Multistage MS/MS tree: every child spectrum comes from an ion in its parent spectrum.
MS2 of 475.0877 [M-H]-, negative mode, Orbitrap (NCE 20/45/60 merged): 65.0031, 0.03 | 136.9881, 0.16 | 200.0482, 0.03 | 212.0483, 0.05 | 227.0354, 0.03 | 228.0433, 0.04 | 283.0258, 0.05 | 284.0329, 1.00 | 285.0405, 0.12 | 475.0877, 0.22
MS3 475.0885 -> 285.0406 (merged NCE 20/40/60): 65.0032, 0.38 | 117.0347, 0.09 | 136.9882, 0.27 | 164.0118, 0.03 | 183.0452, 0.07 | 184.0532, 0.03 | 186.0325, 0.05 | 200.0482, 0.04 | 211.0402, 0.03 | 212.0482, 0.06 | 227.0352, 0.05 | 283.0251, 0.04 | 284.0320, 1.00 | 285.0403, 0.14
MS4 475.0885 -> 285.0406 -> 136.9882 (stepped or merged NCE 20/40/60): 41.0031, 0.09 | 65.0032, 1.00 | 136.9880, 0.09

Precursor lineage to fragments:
C22H19O12- -(C7H10O6)-> C15H9O6- -(C9H8O2)-> C6HO4-
{"formula": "C22H20O12", "name": "Scutellarin methylester", "smiles": "COC(=O)C1OC(Oc2cc3oc(-c4ccc(O)cc4)cc(=O)c3c(O)c2O)C(O)C(O)C1O"}
